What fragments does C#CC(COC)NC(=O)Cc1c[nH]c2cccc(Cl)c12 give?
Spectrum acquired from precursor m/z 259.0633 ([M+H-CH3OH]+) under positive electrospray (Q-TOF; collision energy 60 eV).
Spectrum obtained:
major [>30%]: 101.0388; 102.0459; 128.0493; 129.0573; 164.0265
moderate [5-30%]: 75.0226; 77.0384
minor [<5%]: 78.0462; 89.0391; 126.0343; 151.0194
CCS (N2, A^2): 152.5
